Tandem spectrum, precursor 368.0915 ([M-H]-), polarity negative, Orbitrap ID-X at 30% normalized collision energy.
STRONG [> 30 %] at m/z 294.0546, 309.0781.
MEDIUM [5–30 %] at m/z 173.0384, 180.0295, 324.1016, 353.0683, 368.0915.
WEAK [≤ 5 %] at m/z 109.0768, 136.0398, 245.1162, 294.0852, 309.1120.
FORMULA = C15H19N3O6S
SMILES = COc1cc(C(=O)O)cc(NS(=O)(=O)c2cnn(C(C)C)c2)c1OC
